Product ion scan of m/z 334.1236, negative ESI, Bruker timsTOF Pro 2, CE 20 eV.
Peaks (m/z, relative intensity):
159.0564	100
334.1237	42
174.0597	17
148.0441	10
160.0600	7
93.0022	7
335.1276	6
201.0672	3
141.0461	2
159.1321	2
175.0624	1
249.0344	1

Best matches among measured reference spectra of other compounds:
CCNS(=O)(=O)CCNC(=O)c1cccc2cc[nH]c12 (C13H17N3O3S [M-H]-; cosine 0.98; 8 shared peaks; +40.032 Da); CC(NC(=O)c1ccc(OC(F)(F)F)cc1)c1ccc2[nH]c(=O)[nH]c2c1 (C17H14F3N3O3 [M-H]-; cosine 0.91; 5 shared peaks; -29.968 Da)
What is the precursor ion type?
[M-H]-
Monoisotopic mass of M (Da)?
335.1304
Chemical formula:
C16H21N3O3S
What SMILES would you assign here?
O=C(NCCS(=O)(=O)NCC1CCC1)c1cccc2cc[nH]c12
